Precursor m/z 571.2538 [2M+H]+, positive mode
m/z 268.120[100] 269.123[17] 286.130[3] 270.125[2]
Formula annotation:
C14H15N5O2
Q: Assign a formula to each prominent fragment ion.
286.130 C14H16N5O2+; 268.120 C14H14N5O+
Which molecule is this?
N-[(6-oxopiperidin-2-yl)methyl]-1,2,4-benzotriazine-3-carboxamide
Write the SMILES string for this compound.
C1CCC(CNC(=O)c2nnc3ccccc3n2)NC1=O
Instrument:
Bruker timsTOF Pro 2
Which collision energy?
40 eV
CCS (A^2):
222.0
